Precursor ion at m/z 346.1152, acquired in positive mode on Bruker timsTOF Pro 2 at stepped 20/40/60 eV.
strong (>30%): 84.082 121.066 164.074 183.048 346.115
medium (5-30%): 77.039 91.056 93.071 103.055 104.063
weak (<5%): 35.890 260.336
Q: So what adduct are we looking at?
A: [M+H]+
Q: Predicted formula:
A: C15H23NO4S2
Q: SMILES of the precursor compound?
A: CC(c1ccc(S(C)(=O)=O)cc1)N1CCCC(S(C)(=O)=O)C1
